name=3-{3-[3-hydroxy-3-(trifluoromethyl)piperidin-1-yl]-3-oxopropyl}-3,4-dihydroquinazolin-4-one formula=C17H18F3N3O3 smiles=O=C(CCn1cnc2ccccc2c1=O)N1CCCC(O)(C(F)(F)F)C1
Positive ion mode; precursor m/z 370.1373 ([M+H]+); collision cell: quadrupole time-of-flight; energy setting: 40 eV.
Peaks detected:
224.0896 <100>(C9H13F3NO2+) 201.0661 <12>(C11H9N2O2+) 196.0583 <36>(C7H9F3NO2+) 170.0792 <7>(C6H11F3NO+) 152.0685 <15>(C6H9F3N+) 147.0554 <13>(C8H7N2O+) 135.0421 <5>(C6H6F3+) 115.0357 <4>(C6H5F2+)
CCS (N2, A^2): 180.0
